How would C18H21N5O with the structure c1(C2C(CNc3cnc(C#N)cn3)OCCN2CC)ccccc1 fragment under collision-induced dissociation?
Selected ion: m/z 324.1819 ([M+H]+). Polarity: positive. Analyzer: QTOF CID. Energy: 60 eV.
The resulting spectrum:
strong (>30%): 133.052 [C6H5N4+] 106.041 [C5H4N3+] 104.025 [C5H2N3+]
medium (5-30%): 77.015 [C4HN2+] 91.055 [C7H7+] 79.030 [C4H3N2+] 115.055 [C9H7+] 132.082 [C9H10N+] 93.033 [C6H5O+]
weak (<5%): 105.070 [C8H9+] 144.082 [C10H10N+] 72.082 [C4H10N+]
